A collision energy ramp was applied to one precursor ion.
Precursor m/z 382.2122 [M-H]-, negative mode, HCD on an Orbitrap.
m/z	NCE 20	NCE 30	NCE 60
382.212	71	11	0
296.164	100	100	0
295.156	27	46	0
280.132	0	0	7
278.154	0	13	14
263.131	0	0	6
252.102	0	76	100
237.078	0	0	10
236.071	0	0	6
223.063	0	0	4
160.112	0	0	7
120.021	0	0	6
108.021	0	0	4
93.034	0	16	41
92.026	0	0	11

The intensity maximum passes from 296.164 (C19H22NO2-) at low energy to 252.102 (C16H14NO2-) at high energy.
From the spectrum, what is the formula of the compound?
C22H29N3O3
What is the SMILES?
CC(Oc1ccc(C(=O)Nc2c(C(C)C)cccc2C(C)C)cc1)C(=O)NN
